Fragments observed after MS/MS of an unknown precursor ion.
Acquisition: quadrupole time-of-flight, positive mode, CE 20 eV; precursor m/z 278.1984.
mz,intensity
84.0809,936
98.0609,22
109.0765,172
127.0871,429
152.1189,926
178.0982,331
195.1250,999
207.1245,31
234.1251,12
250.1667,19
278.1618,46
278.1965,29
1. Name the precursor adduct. [M+H]+
2. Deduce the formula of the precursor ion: C14H24N5O+
3. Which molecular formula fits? C14H23N5O
4. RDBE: 6
5. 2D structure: Cn1ncc2c1CCCN(C(=O)NCCC1(N)CC1)C2
6. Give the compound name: N-[2-(1-aminocyclopropyl)ethyl]-1-methyl-1H,4H,5H,6H,7H,8H-pyrazolo[4,3-c]azepine-5-carboxamide
